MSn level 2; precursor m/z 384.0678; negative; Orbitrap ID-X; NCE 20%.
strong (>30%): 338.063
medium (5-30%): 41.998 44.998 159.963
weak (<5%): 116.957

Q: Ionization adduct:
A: [M+HCOO]-
Q: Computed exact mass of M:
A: 339.0696
Q: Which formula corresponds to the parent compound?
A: C16H18ClNO3S
Q: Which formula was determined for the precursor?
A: C17H19ClNO5S-
Q: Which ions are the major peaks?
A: 338.063 C16H17ClNO3S-, 159.963 C5H3ClNOS-, 116.957 C4H2ClS-, 41.998 CNO-
Q: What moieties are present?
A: amide, alcohol, benzene ring, thiophene, aryl chloride
Q: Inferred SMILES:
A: Cc1ccc(C(CNC(=O)c2ccc(Cl)s2)OCCO)cc1
